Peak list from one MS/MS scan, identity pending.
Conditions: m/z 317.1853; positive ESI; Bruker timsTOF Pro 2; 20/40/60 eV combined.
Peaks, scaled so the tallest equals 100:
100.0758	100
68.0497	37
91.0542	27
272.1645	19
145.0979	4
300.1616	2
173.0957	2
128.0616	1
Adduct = [M+H]+
Precursor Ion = C18H25N2O3+
Neutral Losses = CH3NO (formamide (or NH3 + CO)) to 272.1645
Formula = C18H24N2O3
Rdbe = 8
Name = (2S,4S)-4-methoxy-1-[2-(3-phenylcyclobutyl)acetyl]pyrrolidine-2-carboxamide
Smiles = COC1CC(C(N)=O)N(C(=O)CC2CC(c3ccccc3)C2)C1
